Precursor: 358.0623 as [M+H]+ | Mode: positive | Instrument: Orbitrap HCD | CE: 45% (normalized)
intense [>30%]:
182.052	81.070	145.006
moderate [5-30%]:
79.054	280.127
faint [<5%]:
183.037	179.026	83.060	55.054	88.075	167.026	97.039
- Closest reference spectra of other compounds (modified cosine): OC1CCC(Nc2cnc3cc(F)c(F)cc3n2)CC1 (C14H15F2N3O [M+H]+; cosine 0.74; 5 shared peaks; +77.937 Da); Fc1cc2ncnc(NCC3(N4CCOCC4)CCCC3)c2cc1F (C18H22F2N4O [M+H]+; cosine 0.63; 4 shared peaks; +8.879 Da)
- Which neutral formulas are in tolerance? C14H16ClN3O4S (+0.1 ppm), C18H10F3N3S (+0.8 ppm), C12H12FN5O5S (+2.0 ppm), C11H17ClFN3O5S (-3.1 ppm), C11H14ClF6NO3 (-4.5 ppm); 68 CHNOPSFCl formulas within 5 ppm
- What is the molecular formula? C14H16ClN3O4S
- Give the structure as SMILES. n1cc(S(=O)(=O)NCC(Cc2cccc(Cl)c2)C(=O)O)cn1C
